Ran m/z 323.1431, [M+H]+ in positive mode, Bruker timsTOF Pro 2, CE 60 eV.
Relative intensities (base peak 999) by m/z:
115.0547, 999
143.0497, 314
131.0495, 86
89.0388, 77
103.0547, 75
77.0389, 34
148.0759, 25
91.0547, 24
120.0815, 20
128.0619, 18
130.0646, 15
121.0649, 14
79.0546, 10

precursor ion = C16H23N2O3S+
diagnostic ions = 91.0547 = benzyl/tropylium; 77.0389 = phenyl
formula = C16H22N2O3S
rdbe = 7
groups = amide; sulfonamide; benzene ring
smiles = C=C(C)CN(CC)C(=O)c1cc2c(c(S(N)(=O)=O)c1)CCC2
